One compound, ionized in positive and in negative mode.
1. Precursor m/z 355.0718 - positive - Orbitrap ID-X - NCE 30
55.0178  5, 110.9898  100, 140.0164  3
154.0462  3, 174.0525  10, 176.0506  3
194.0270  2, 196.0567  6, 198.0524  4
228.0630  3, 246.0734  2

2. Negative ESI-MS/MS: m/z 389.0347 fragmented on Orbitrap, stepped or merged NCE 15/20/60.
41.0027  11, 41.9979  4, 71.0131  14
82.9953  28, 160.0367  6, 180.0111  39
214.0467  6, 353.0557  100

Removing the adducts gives 354.0645 from 355.0718 as [M+H]+; 354.0653 from 389.0347 as [M+Cl]-.
Molecular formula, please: C16H13F3N2O2S
Assigned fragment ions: from the [M+Cl]- precursor, 41.9979 CNO-, 41.0027 C2HO-
Proposed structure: C1C(C(=O)Nc2ccccc2C(F)(F)F)CN1C(=O)c1cccs1
